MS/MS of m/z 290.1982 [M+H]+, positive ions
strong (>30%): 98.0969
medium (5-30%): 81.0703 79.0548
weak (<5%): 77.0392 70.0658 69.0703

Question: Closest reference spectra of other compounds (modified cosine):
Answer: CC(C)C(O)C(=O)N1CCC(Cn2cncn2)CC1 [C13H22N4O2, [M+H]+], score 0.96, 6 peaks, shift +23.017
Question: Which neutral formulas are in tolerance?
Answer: C12H24FN5O2 (-1.7 ppm), C15H23N5O (+2.3 ppm), C14H27NO5 (+6.9 ppm), C12H27N5OS (-9.4 ppm); 8 CHNOPSFCl formulas within 10 ppm
Question: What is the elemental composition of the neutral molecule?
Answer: C15H23N5O
Question: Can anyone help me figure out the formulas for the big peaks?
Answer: 98.0969 C6H12N+, 81.0703 C6H9+, 79.0548 C6H7+, 77.0392 C6H5+, 69.0703 C5H9+
Question: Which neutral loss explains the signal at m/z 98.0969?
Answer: C9H12N4O
Question: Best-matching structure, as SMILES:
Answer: O=C(NC1CC=CCC1)N1CCC(Cn2cncn2)CC1
Question: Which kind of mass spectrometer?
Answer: Bruker timsTOF Pro 2
Question: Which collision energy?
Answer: 60 eV
Question: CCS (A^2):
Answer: 170.9
